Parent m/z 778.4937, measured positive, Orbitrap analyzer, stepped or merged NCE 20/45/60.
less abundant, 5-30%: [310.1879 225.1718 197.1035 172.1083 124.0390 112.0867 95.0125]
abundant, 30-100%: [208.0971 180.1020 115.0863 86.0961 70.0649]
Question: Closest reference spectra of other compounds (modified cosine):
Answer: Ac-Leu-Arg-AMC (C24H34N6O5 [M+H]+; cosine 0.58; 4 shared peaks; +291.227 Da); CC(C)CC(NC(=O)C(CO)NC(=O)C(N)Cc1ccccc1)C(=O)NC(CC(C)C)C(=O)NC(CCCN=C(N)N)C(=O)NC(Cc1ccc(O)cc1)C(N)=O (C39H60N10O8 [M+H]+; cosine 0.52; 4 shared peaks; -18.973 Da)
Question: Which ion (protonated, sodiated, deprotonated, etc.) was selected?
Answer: [M+H]+
Question: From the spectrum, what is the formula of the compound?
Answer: C36H63N11O8
Question: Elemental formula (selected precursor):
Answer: C36H64N11O8+
Question: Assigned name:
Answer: 2-furoyl-LIGRLO-amide
Question: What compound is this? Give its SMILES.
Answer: N(CC(=O)NC(CCCN=C(N)N)C(=O)NC(CC(C)C)C(=O)NC(CCCN)C(N)=O)C(=O)C(NC(=O)C(CC(C)C)NC(=O)c1ccco1)C(C)CC
